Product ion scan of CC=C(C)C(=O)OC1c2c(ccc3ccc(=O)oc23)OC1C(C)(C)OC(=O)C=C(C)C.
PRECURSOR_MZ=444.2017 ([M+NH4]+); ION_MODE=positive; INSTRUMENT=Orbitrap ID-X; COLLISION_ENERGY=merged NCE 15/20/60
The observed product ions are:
128.062:0.03 143.086:0.06 153.070:0.02 159.044:0.03 171.045:0.02 171.081:0.06 184.053:0.02 199.040:0.17 199.076:0.11 227.071:1.00
